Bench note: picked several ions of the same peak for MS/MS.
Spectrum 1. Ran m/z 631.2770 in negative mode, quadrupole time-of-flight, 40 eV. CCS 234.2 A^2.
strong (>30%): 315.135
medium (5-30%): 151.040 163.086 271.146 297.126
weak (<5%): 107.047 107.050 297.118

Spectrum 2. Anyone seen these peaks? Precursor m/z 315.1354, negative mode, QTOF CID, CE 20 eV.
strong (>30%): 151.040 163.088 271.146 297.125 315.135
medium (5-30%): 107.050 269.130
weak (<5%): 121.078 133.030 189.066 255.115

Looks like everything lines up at 316.1421 from 631.2770 as [2M-H]-, 316.1427 from 315.1354 as [M-H]- neutral.
Deduce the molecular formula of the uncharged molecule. C17H20N2O4. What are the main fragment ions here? from the [2M-H]- precursor, 315.135 C17H19N2O4-, 297.126 C17H17N2O3-, 271.146 C16H19N2O2-, 151.040 C8H7O3-. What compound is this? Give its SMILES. CC(=O)Nc1cc(NC(=O)C2CC=CCC2C(=O)O)ccc1C. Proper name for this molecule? 6-[(3-acetamido-4-methylphenyl)carbamoyl]cyclohex-3-ene-1-carboxylic acid.
